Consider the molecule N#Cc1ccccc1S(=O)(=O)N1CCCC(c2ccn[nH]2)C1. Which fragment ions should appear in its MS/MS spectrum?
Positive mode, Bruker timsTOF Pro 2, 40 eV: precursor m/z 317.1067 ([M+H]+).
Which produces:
m/z 120.0686=100|81.0457=47|135.0921=46|119.0608=42|150.1030=36|134.0841=26|108.0687=24|107.0619=19.
